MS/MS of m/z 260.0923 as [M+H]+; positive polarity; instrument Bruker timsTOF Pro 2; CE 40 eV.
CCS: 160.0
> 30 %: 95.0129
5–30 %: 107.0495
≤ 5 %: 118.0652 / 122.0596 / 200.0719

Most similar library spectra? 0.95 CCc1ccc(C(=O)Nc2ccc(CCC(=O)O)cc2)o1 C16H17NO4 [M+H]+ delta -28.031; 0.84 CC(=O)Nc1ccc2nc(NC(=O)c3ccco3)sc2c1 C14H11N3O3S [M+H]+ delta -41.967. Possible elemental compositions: C9H16F3NO2S (-1.4 ppm), C14H13NO4 (+2.2 ppm), C7H10F5N5 (-2.4 ppm), C9H14ClN5O2 (+5.5 ppm); 22 CHNOPSFCl formulas within 10 ppm. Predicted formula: C14H13NO4. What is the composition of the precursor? C14H14NO4+. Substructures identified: carboxylic acid; amide; benzene ring; furan. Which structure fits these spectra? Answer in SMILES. c1occc1C(=O)Nc1ccc(CCC(=O)O)cc1.
